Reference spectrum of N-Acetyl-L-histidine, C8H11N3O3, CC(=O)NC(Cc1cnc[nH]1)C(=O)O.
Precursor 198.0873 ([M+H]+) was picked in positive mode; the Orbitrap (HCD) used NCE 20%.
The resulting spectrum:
110.0714	100	C5H8N3+
156.0770	52	C6H10N3O2+
152.0821	50	C7H10N3O+
198.0877	25	C8H12N3O3+
180.0772	9	C8H10N3O2+
95.0605	4	C5H7N2+
